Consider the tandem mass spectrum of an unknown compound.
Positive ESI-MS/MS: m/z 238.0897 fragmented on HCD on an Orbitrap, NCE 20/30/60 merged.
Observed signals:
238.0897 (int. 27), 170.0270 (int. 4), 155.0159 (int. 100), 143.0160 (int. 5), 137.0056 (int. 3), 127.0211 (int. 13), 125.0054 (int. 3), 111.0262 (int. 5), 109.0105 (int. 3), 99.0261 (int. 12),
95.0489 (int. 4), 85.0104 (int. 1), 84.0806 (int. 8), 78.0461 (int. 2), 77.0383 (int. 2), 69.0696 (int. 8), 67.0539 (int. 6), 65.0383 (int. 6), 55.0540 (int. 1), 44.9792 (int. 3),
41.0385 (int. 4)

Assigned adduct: [M+H]+. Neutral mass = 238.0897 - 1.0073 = 237.0824 Da.
Entry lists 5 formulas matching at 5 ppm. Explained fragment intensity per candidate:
C12H15NO2S +0.3 ppm, 100%
C10H9F2N5 -0.8 ppm, 76%
C7H16ClN5S +3.9 ppm, 30%
C9H16FNO3S -4.5 ppm, 40%
Under C12H15NO2S, m/z 127.0211 reads as C6H7OS+; under C10H9F2N5 it has no valid formula.
In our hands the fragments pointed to C12H15NO2S: +0.3 ppm, RDBE 6.
Annotated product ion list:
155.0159 C7H7O2S+, loss of C5H9N
143.0160 C6H7O2S+, loss of C6H9N
127.0211 C6H7OS+, loss of C6H9NO
111.0262 C6H7S+, loss of C6H9NO2
99.0261 C5H7S+, loss of C7H9NO2
84.0806 C5H10N+, loss of C7H6O2S
69.0696 C5H9+, loss of C7H7NO2S
67.0539 C5H7+, loss of C7H9NO2S
65.0383 C5H5+, loss of C7H11NO2S
Which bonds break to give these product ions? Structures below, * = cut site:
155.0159 *Cc1cc(C(=O)O)sc1C*
84.0806 *N(*)C1CCCC1
69.0696 *C1CCCC1
67.0539 *C1CCCC1
The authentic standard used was 5-cyclopentyl-5,6-dihydro-4H-thieno[2,3-c]pyrrole-2-carboxylic acid, C12H15NO2S, SMILES O=C(O)c1cc2c(s1)CN(C1CCCC1)C2.
